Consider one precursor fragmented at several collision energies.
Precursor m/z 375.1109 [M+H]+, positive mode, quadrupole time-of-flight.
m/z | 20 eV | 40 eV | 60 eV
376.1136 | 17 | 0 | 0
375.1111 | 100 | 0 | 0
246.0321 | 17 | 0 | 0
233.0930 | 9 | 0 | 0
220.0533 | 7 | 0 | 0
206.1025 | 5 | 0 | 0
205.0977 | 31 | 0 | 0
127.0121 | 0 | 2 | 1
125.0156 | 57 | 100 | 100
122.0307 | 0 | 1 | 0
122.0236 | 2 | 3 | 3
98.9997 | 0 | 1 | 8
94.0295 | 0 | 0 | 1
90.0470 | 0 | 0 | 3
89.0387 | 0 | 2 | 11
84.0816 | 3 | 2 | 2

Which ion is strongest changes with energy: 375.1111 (C19H20ClN2O4+) at the low end, 125.0156 (C7H6Cl+) at the high end.
Fragments: 246.0321 C13H9ClNO2+; 205.0977 C11H13N2O2+; 125.0156 C7H6Cl+; 89.0387 C7H5+
Formula: C19H19ClN2O4
Smiles: O=C(NC1(C(=O)O)CCCC1)c1ccc(=O)n(Cc2ccccc2Cl)c1
Name: 1-{1-[(2-chlorophenyl)methyl]-6-oxo-1,6-dihydropyridine-3-amido}cyclopentane-1-carboxylic acid
